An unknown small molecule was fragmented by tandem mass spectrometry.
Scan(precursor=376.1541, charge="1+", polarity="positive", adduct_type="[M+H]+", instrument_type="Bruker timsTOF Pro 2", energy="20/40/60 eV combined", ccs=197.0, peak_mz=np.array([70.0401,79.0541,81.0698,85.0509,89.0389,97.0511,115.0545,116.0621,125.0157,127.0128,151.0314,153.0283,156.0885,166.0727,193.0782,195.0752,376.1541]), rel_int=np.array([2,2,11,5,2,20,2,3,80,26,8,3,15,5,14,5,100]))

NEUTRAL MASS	375.1462
PRECURSOR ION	C18H23ClN5O2+
FRAGMENTS	193.0782 C12H14Cl+; 166.0727 C6H8N5O+; 156.0885 C5H10N5O+; 151.0314 C9H8Cl+; 125.0157 C7H6Cl+; 97.0511 C3H5N4+; 85.0509 C2H5N4+; 81.0698 C6H9+
DIAGNOSTIC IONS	125.0157 = chlorobenzyl
FORMULA	C18H22ClN5O2
RDBE	10
GROUPS	amide, benzene ring, aryl chloride
SMILES	CNC(=O)Cn1cnc(NC(=O)C2(c3cccc(Cl)c3)CCCCC2)n1
NAME	1-(3-chlorophenyl)-N-{1-[(methylcarbamoyl)methyl]-1H-1,2,4-triazol-3-yl}cyclohexane-1-carboxamide
